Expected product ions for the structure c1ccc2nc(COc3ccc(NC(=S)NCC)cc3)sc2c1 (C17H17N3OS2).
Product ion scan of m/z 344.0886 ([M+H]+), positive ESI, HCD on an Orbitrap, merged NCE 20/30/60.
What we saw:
44.9791   7% CHS+
46.0650   10% C2H8N+
59.9899   13% CH2NS+
80.0491   9% C5H6N+
88.0213   10% C3H6NS+
108.0442   56% C6H6NO+
109.0520   30% C6H7NO+
148.0214   85% C8H6NS+
149.0292   62% C8H7NS+
150.0370   32% C8H8NS+
163.0324   38% C8H7N2S+
163.0865   15%
182.0091   15%
195.0585   22% C9H11N2OS+
209.0204   53%
237.0152   100%
257.0741   36% C14H13N2OS+
299.0305   55% C15H11N2OS2+
310.1008   12%
344.0879   71% C17H18N3OS2+
